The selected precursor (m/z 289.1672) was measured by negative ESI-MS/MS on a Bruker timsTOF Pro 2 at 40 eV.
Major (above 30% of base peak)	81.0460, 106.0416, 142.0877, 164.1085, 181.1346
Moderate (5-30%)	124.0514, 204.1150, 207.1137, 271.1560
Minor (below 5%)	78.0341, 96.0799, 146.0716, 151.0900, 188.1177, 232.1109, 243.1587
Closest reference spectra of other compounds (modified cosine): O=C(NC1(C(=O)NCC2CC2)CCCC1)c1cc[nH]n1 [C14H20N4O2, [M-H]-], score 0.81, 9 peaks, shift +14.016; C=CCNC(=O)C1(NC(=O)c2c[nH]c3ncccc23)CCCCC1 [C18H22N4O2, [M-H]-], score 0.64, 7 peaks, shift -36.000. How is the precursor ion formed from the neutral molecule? [M-H]-. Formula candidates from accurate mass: C15H22N4O2 (+0.7 ppm), C15H30OS2 (+2.3 ppm), C12H23FN4O3 (-3.2 ppm), C13H27N2O3P (-5.0 ppm), C14H26O6 (+5.3 ppm); 13 CHNOPSFCl formulas within 10 ppm. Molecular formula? C15H22N4O2. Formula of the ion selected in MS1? C15H21N4O2-. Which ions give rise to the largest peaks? 207.1137 C11H15N2O2-; 181.1346 C10H17N2O-; 164.1085 C10H14NO-; 106.0416 C5H4N3-; 81.0460 C4H5N2-. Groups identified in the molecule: amide; pyrazole. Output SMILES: C1(NC(=O)c2cc(C)n[nH]2)(C(=O)NCC=C)CCCCC1. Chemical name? 3-methyl-N-{1-[(prop-2-en-1-yl)carbamoyl]cyclohexyl}-1H-pyrazole-5-carboxamide.
